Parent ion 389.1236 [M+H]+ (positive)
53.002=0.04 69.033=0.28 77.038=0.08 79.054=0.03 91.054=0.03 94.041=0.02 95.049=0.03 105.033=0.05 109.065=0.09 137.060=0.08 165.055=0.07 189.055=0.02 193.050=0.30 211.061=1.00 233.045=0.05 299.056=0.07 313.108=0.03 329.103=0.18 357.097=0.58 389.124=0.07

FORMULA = C20H20O8
CLASS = Organic oxygen compounds > Organooxygen compounds > Carbonyl compounds
NP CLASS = Polyketides / Cyclic polyketides
NAME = 3-O-methylfunicone
SMILES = CC=Cc1occ(C(=O)c2c(OC)cc(OC)cc2C(=O)OC)c(=O)c1OC
MAIN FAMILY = Trichocomaceae
INSTRUMENT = Orbitrap ID-X
COLLISION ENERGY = NCE 20/30/60 merged
